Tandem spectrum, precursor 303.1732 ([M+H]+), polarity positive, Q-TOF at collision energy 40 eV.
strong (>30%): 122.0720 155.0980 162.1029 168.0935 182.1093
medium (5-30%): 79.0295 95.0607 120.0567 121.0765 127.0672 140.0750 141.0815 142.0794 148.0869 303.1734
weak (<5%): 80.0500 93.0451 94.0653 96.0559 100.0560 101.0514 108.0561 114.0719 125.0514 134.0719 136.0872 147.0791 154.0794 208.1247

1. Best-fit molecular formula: C15H19FN6
2. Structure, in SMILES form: Cc1nc(C)c(F)c(N2CCN(c3cnccn3)C(C)C2)n1
